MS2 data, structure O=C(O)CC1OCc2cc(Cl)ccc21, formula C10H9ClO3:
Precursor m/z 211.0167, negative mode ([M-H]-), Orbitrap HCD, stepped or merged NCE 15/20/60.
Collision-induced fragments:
m/z 126.9953: 141;
m/z 137.0160: 67 = C8H6Cl-;
m/z 139.0326: 92;
m/z 167.0266: 1000 = C9H8ClO-;
m/z 211.0165: 327 = C10H8ClO3-
